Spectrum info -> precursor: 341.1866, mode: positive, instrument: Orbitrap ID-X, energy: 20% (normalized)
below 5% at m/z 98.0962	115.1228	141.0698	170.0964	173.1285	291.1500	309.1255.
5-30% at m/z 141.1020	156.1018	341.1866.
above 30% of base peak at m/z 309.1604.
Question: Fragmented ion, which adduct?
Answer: [M+H]+
Question: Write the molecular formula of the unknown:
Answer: C20H24N2O3
Question: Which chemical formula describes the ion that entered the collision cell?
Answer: C20H25N2O3+
Question: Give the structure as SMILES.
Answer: C(C(=O)NCC1CCN(C(=O)OC)CC1)c1cccc2ccccc12
